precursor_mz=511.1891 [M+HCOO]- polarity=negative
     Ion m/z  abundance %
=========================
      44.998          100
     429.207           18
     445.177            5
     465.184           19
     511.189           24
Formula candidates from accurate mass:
C27H23FN6O (-1.8 ppm), C21H33ClF6S (+2.8 ppm), C25H32ClFO5 (-2.9 ppm), C24H32F2N2OS2 (-3.2 ppm); 125 CHNOPSFCl formulas within 5 ppm
Anyone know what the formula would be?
C25H32ClFO5
Which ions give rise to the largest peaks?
465.184 C25H31ClFO5-, 429.207 C25H30FO5-, 44.998 CHO2-
Contained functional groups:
ester; ketone; alcohol; steroid-type tetracycle
What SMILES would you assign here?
C1=CC2(C)C(=CC1=O)CCC1C3CC(C)C(OC(=O)CC)(C(=O)CCl)C3(C)CC(O)C12F
What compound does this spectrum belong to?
Clobetasol propionate
MS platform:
Orbitrap ID-X
Energy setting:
NCE 15
